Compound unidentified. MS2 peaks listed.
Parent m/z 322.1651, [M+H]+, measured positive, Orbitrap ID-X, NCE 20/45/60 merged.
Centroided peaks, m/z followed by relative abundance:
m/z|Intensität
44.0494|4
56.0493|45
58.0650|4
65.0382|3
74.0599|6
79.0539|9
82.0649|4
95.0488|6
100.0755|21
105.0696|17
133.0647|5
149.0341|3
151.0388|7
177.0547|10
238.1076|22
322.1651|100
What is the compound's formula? C17H23NO5
Which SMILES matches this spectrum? c1(C(=O)O)ccc(OCC(O)CN2CCOCC23CCC3)cc1
